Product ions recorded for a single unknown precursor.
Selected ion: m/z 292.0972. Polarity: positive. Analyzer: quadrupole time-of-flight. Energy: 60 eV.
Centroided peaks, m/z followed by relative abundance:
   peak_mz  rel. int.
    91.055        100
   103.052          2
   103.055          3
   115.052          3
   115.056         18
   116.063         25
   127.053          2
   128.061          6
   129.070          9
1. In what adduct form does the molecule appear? [M+Na]+
2. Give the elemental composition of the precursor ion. C13H19NNaO3S+
3. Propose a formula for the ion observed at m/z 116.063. C9H8+
4. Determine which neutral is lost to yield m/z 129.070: C3H10NNaO3S
5. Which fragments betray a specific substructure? 91.055 = benzyl/tropylium
6. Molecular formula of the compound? C13H19NO3S
7. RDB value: 5
8. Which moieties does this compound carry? methoxy; sulfonamide; benzene ring
9. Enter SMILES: O=S(=O)(CCOC)NC(c1ccccc1)C1CC1
10. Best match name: N-[cyclopropyl(phenyl)methyl]-2-methoxyethane-1-sulfonamide
